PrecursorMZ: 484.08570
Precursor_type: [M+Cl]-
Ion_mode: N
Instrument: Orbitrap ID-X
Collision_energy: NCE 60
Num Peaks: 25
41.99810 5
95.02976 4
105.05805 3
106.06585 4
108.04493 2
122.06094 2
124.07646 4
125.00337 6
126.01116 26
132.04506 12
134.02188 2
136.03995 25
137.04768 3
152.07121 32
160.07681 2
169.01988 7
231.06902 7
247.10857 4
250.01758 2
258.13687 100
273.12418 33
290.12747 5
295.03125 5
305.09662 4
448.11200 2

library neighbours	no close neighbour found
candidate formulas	C11H25Cl2F4N7OS (+1.9 ppm), C14H29ClN3O7PS (+2.4 ppm), C21H24ClN3O4S (-2.9 ppm); 142 CHNOPSFCl formulas within 5 ppm
formula	C21H24ClN3O4S
rdbe	11
groups	amide, lactam, aniline nitrogen, sulfonamide, benzene ring, aryl chloride
smiles	CCC1CC(C(=O)Nc2ccc(C)c(S(=O)(=O)Nc3ccc(Cl)cc3)c2)CC(=O)N1
